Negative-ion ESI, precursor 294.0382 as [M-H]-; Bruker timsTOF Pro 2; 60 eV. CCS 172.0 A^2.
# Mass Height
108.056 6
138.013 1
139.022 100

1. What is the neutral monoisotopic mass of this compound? 295.0449
2. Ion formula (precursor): C12H12N3O2S2-
3. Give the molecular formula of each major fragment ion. 139.022 C7H7OS-, 108.056 C5H6N3-
4. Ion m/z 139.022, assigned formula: C7H7OS-
5. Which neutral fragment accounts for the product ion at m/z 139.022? C5H5N3OS
6. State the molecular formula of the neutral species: C12H13N3O2S2
7. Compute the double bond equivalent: 8
8. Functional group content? ester, methoxy, thioether, thiophene
9. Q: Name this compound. methyl 5-{[(5-cyclopropyl-4H-1,2,4-triazol-3-yl)sulfanyl]methyl}thiophene-2-carboxylate
10. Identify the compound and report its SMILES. COC(=O)c1ccc(CSc2nnc(C3CC3)[nH]2)s1
